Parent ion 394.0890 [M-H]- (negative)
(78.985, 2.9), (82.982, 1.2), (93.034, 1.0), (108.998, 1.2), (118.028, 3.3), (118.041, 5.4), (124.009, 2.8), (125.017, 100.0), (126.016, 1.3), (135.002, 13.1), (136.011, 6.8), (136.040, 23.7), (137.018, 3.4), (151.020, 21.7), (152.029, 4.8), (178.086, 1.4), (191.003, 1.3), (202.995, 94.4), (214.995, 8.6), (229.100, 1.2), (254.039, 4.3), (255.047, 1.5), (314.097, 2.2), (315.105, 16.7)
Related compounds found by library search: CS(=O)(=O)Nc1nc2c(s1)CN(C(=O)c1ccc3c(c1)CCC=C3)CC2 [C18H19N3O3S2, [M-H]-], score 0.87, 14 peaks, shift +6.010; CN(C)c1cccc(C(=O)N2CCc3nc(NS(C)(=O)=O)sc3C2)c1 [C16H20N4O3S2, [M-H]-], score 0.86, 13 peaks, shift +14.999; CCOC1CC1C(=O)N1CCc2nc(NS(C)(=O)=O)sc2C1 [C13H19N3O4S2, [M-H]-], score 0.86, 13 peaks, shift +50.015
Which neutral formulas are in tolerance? C17H21N3O4S2 (-2.7 ppm), C13H23ClN5O3PS (+3.8 ppm), C12H24F2NO7PS (-4.2 ppm), C10H18F4N5O5P (-4.8 ppm), C9H17F4N7O4S (-9.1 ppm); 166 CHNOPSFCl formulas within 10 ppm
MolecularFormula: C17H21N3O4S2
Parent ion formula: C17H20N3O4S2-
What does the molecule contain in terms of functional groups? amide, sulfonamide, benzene ring, thiazole
Report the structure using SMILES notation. CC(C)Oc1ccccc1C(=O)N1CCc2nc(NS(C)(=O)=O)sc2C1
Instrument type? Bruker timsTOF Pro 2
Energy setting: 40 eV
CCS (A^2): 207.4
